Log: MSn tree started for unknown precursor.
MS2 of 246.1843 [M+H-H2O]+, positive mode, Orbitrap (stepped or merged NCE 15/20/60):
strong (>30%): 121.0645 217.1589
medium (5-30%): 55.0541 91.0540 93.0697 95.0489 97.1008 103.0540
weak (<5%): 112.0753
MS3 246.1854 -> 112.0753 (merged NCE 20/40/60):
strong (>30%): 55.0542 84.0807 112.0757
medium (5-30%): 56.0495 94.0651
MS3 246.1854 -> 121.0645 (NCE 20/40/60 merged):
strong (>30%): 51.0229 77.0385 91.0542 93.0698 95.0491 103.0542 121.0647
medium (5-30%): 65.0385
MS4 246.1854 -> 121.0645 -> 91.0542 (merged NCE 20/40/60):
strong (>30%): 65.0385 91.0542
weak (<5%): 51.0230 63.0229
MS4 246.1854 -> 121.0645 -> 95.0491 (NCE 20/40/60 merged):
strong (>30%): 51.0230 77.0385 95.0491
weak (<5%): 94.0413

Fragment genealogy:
C16H24NO+ -(C8H15N)-> C8H9O+ -(CH2O)-> C7H7+
C16H24NO+ -(C8H15N)-> C8H9O+ -(C2H2)-> C6H7O+
Q: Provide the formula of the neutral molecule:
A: C16H25NO2
Q: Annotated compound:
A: Emixustat
Q: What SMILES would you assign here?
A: NCCC(O)c1cccc(OCC2CCCCC2)c1
